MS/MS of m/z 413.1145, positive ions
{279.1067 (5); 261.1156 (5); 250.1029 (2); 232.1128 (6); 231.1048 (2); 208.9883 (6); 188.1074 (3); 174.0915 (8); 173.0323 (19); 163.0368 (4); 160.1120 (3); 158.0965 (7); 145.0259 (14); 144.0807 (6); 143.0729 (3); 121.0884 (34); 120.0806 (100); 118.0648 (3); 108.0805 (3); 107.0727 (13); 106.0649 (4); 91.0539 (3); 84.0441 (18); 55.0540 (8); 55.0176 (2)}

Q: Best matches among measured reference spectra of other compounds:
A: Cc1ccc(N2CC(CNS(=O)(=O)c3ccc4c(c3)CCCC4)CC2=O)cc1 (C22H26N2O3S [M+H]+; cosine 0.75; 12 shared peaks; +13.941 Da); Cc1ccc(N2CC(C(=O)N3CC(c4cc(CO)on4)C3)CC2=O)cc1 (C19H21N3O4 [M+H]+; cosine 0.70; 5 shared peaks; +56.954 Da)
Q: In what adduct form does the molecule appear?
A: [M+H]+
Q: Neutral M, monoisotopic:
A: 412.1068
Q: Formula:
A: C19H19F3N2O3S
Q: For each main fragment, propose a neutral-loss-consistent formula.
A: 174.0915 C11H12NO+, 158.0965 C11H12N+, 145.0259 C7H4F3+, 121.0884 C8H11N+, 120.0806 C8H10N+, 107.0727 C7H9N+, 84.0441 C4H6NO+, 55.0540 C4H7+
Q: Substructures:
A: lactam; sulfonamide; benzene ring; trifluoromethyl
Q: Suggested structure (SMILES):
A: Cc1ccc(N2CC(CNS(=O)(=O)c3cccc(C(F)(F)F)c3)CC2=O)cc1
Q: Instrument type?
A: Orbitrap ID-X
Q: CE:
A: 60% (normalized)
